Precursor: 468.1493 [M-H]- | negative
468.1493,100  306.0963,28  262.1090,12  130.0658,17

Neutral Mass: 469.1584
Formula: C21H27NO11
Fragments: 306.0963 C15H16NO6-; 262.1090 C14H16NO4-; 130.0658 C9H8N-
Smiles: O=C(O)Cc1cn(C2OCC(O)C(O)C2OC2OC(CO)C(O)C(O)C2O)c2ccccc12
Instrument: Orbitrap ID-X
Collision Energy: NCE 20%
